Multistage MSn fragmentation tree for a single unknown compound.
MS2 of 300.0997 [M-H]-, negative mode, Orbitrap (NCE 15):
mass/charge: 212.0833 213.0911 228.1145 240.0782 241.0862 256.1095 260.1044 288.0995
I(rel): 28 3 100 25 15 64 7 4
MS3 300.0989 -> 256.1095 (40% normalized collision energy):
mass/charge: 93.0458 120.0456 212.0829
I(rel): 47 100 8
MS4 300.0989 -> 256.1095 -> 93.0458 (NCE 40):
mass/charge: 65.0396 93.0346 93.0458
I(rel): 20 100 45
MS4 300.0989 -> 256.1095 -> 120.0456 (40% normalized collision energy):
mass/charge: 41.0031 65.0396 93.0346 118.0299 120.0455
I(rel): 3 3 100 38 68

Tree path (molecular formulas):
C15H14N3O4- -(CO2)-> C14H14N3O2- -(C9H9NO2)-> C5H5N2-
C15H14N3O4- -(CO2)-> C14H14N3O2- -(C7H8N2O)-> C7H6NO-
Formula	C15H15N3O4
Smiles	COc1ccc(C(NC(=O)c2cc(C)ncn2)C(=O)O)cc1
